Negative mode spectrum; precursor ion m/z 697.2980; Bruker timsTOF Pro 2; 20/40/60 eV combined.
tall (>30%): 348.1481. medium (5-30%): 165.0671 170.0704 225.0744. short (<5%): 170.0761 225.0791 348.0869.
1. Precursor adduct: [2M-H]-
2. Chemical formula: C19H19N5O2
3. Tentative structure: COc1cccnc1CC(=O)N1CCc2nc[nH]c2C1c1cccnc1
4. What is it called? 2-(3-methoxypyridin-2-yl)-1-[4-(pyridin-3-yl)-3H,4H,5H,6H,7H-imidazo[4,5-c]pyridin-5-yl]ethan-1-one
